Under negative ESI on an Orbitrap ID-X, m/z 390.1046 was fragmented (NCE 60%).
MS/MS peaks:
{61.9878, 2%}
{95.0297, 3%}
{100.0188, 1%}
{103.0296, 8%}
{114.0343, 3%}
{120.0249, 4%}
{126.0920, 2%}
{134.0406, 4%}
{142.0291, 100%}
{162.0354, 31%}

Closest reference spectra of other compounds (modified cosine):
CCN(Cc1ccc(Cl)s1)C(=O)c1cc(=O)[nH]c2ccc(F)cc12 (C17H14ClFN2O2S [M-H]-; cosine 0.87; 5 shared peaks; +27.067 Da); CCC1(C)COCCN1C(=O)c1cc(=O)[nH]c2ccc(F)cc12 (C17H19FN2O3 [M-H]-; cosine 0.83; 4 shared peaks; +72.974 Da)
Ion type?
[M-H]-
Which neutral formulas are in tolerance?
C22H15F2N3O2 (-3.5 ppm), C16H23ClFN3O3S (-3.6 ppm), C10H23Cl2N7O5 (-4.8 ppm); 69 CHNOPSFCl formulas within 5 ppm
What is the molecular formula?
C22H15F2N3O2
Inferred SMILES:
O=C(NC(c1cccc(F)c1)c1ccccn1)c1cc(=O)[nH]c2ccc(F)cc12
